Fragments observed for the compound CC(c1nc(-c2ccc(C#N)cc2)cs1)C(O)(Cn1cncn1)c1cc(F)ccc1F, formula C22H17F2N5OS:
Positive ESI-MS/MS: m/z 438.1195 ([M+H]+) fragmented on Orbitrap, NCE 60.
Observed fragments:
127.0352 100; 154.0461 11; 155.0302 12; 160.0215 11; 213.0482 26; 214.0560 10; 215.0639 15; 224.0630 33
